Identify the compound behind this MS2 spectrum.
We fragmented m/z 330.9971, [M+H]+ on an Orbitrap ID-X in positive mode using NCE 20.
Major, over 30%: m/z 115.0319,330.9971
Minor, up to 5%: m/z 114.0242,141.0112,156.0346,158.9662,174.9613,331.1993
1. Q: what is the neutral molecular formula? C12H11ClN2O3S2
2. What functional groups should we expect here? amide; sulfone; benzene ring; thiazole; aryl chloride
3. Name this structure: 2-[(4-chlorophenyl)sulfonyl]-N-(4-methyl-1,3-thiazol-2-yl)acetamide
4. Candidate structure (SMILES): Cc1csc(NC(=O)CS(=O)(=O)c2ccc(Cl)cc2)n1
